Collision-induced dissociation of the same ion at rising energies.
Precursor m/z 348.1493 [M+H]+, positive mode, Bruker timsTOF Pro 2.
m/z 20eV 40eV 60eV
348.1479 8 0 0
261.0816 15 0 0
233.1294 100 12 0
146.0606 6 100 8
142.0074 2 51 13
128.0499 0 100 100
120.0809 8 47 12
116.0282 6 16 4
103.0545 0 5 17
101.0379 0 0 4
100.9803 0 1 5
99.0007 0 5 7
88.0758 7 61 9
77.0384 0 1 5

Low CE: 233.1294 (C13H17N2O2+) most intense. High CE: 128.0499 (C9H6N+) most intense.
{"fragments": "261.0816 C12H13N4OS+; 233.1294 C13H17N2O2+; 146.0606 C9H8NO+; 142.0074 C4H4N3OS+; 128.0499 C9H6N+; 120.0809 C8H10N+; 116.0282 C3H6N3S+; 103.0545 C8H7+", "formula": "C16H21N5O2S", "smiles": "Cc1nnc(NC(=O)NCC(c2ccccc2)N2CCOCC2)s1", "name": "3-(5-methyl-1,3,4-thiadiazol-2-yl)-1-[2-(morpholin-4-yl)-2-phenylethyl]urea"}
